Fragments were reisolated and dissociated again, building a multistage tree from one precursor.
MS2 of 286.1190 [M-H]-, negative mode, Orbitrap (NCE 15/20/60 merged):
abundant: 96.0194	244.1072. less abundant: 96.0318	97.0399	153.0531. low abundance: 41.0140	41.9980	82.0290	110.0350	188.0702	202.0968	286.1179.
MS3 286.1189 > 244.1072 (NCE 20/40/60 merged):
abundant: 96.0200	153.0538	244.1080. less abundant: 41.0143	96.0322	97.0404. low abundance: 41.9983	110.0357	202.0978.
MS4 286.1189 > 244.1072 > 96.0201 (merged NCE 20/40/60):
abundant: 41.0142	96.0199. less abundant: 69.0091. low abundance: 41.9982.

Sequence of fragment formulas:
C15H16N3O3- -(C2H2O)-> C13H14N3O2-
Formula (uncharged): C15H17N3O3
SMILES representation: c1cccc(CC(NC(C)=O)C(=O)Nc2cc(C)on2)c1
